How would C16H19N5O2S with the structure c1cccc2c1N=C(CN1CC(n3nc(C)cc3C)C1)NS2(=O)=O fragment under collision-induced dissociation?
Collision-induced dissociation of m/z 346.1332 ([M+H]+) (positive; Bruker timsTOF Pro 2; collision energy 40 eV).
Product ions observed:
97.077  100 (C5H9N2+)
186.103  55 (C11H12N3+)
68.050  49 (C4H6N+)
183.080  49
214.044  48
184.087  48 (C11H10N3+)
215.051  46
123.093  45 (C7H11N2+)
109.077  44 (C6H9N2+)
164.119  43 (C9H14N3+)
135.093  37 (C8H11N2+)
187.033  37 (C10H7N2S+)
Ion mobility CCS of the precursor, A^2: 175.6
